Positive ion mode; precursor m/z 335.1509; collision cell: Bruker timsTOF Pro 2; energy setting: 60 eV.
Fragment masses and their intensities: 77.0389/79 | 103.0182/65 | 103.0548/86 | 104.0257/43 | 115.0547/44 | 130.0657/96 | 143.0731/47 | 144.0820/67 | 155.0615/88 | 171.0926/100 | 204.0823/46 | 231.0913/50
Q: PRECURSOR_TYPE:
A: [M+H]+
Q: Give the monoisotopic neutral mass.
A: 334.1430
Q: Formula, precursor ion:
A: C19H19N4O2+
Q: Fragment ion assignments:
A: 204.0823 C15H10N+; 171.0926 C11H11N2+; 155.0615 C10H7N2+; 103.0182 C7H3O+; 77.0389 C6H5+
Q: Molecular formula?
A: C19H18N4O2
Q: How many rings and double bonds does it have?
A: 13
Q: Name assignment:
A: N1-{[3-(1-methyl-1H-pyrazol-4-yl)phenyl]methyl}benzene-1,4-dicarboxamide
Q: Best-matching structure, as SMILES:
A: Cn1cc(-c2cccc(CNC(=O)c3ccc(C(N)=O)cc3)c2)cn1
